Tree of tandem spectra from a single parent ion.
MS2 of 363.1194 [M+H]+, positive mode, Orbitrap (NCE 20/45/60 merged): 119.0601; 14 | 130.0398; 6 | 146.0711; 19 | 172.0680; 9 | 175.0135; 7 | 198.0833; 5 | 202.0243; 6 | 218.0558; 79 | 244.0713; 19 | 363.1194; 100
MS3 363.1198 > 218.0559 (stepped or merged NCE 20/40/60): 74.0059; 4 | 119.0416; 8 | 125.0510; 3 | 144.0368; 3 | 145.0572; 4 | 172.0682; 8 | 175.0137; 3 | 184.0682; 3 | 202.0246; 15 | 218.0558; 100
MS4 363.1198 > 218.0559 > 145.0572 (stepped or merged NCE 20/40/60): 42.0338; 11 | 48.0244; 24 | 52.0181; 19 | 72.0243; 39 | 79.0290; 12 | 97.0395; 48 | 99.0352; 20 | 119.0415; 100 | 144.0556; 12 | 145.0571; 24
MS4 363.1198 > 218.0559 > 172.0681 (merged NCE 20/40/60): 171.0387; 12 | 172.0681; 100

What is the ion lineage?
C16H17F2N6S+ -(C8H7N3)-> C8H10F2N3S+ -(CH2S)-> C7H8F2N3+
What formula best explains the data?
C16H16F2N6S
Structural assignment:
CSc1nc(C(F)F)cc(N2CCN(c3ccc(C#N)nc3)CC2)n1
